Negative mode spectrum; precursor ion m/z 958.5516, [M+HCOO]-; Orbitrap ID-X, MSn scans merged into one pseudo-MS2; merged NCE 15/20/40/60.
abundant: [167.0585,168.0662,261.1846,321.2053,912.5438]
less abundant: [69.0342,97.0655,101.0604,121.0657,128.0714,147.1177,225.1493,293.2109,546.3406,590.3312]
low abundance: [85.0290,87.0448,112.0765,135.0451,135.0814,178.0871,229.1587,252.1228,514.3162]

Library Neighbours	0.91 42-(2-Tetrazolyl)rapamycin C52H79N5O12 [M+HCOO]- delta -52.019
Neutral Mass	913.5551
Formula	C51H79NO13
Precursor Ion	C52H80NO15-
Smiles	COC1C(=O)C(C)CC(C)C=CC=CC=C(C)C(OC)CC2CCC(C)C(O)(O2)C(=O)C(=O)N2CCCCC2C(=O)OC(C(C)CC2CCC(O)C(OC)C2)CC(=O)C(C)C=C(C)C1O
Name	Rapamycin
Reported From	Streptomyces hygroscopicus, Streptomyces rapamycinicus and others
